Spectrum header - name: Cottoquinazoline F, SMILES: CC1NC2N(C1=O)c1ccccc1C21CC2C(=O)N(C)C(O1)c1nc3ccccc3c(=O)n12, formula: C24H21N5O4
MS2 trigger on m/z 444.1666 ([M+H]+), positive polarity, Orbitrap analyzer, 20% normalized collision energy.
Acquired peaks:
m/z,intensity,Ion
240.0769,100,C13H10N3O2+
228.0770,43,C12H10N3O2+
426.1562,35,C24H20N5O3+
199.0867,23,C12H11N2O+
257.0921,13,C14H13N2O3+
444.1665,8,C24H22N5O4+
188.0820,7,C10H10N3O+
369.1349,4,C22H17N4O2+
214.0979,4,C12H12N3O+
383.1146,3,C22H15N4O3+
385.1300,2,C22H17N4O3+
229.0974,2,C13H13N2O2+
